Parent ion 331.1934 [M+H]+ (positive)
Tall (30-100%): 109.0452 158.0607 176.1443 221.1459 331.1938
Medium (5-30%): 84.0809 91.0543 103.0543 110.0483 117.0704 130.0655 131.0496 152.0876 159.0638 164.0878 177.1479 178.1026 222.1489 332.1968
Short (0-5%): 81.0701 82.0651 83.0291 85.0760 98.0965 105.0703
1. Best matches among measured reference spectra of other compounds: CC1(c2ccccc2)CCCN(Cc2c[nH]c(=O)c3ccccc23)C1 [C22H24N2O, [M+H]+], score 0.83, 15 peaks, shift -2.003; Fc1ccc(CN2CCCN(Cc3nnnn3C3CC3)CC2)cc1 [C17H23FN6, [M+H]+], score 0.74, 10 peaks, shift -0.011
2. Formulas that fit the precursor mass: C20H27ClN2 (-0.5 ppm), C18H23FN4O (+1.6 ppm), C18H31FS2 (+3.0 ppm); 30 CHNOPSFCl formulas within 10 ppm
3. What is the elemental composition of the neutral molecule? C18H23FN4O
4. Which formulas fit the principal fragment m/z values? 221.1459 C13H18FN2+, 109.0452 C7H6F+, 91.0543 C7H7+
5. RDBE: 9
6. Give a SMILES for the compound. Fc1ccc(CN2CCCN(Cc3nc(C4CC4)no3)CC2)cc1
7. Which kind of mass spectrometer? Bruker timsTOF Pro 2
8. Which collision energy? 20/40/60 eV combined
9. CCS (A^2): 176.3
